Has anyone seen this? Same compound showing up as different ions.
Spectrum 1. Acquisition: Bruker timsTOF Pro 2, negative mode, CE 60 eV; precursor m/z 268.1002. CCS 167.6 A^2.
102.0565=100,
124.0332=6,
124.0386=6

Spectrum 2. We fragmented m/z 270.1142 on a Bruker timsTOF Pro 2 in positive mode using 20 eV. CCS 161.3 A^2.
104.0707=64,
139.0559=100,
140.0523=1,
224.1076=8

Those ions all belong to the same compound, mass 269.1075 from 268.1002 as [M-H]-, 269.1069 from 270.1142 as [M+H]+.
formula	C13H16FNO4
fragments	from the [M-H]- precursor, 124.0386 C6H6NO2-; 124.0332 C7H5FO-; 102.0565 C4H8NO2-
smiles	CCC(NC(=O)Cc1ccc(OC)c(F)c1)C(=O)O
